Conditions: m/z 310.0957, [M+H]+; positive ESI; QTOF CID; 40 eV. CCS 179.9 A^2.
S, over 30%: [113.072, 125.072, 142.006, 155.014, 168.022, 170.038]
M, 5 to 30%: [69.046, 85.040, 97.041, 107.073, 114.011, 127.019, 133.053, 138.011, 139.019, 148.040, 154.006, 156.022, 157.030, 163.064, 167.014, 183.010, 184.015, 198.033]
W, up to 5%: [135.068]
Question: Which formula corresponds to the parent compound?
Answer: C14H16ClN3O3
Question: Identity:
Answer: N-(5-chloro-2-methoxyphenyl)-2-[(1-ethyl-1H-pyrazol-4-yl)oxy]acetamide
Question: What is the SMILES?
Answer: CCn1cc(OCC(=O)Nc2cc(Cl)ccc2OC)cn1
